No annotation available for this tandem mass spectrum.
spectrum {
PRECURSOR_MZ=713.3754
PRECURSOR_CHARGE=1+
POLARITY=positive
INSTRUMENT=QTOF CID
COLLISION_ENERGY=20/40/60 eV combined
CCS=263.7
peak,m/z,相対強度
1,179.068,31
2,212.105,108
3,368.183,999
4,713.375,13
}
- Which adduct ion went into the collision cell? [2M+Na]+
- Neutral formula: C20H27NO4
- What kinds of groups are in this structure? carboxylic acid; amide; benzene ring; morpholine
- Elucidated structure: CC(C)CC(CC(=O)O)C(=O)N1CCOC2(CCc3ccccc32)C1
